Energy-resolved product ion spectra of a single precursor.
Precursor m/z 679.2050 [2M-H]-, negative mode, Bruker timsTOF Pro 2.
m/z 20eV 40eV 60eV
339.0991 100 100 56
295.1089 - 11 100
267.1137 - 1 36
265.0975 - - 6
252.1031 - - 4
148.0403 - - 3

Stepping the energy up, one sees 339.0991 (C18H15N2O5-) lose its lead to 295.1089 (C17H15N2O3-).
Fragment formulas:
339.0991 C18H15N2O5-; 295.1089 C17H15N2O3-; 267.1137 C16H15N2O2-
Formula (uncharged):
C18H16N2O5
What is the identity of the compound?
3-{2-[(3-oxo-3,4-dihydro-2H-1,4-benzoxazin-6-yl)formamido]ethyl}benzoic acid
Structure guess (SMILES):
O=C1COc2ccc(C(=O)NCCc3cccc(C(=O)O)c3)cc2N1
